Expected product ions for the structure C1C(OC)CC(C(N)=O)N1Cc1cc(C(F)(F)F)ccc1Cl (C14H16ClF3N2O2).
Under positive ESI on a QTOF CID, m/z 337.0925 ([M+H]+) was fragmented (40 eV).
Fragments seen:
m_z=193.003, i=100; m_z=260.045, i=47; m_z=292.072, i=17
